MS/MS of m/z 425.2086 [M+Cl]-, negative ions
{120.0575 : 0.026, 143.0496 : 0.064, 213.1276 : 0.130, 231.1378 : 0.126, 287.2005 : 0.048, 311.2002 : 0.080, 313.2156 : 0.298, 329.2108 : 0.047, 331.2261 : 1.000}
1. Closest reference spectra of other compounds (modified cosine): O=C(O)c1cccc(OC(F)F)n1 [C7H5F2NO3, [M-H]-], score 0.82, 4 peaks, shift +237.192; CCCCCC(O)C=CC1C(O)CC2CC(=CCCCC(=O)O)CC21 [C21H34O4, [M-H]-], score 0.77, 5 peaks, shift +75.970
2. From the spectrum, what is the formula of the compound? C23H34O5
3. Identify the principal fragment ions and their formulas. 331.2261 C21H31O3-, 313.2156 C21H29O2-, 213.1276 C15H17O-
4. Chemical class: Benzenoids > Benzene and substituted derivatives > Phenoxyacetic acid derivatives
5. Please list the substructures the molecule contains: carboxylic acid, alcohol, benzene ring
6. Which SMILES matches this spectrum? CCCCCC(O)CCC1C(O)CC2Cc3c(cccc3OCC(=O)O)CC21
7. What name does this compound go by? Treprostinil
8. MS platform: Orbitrap ID-X
9. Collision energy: NCE 60%
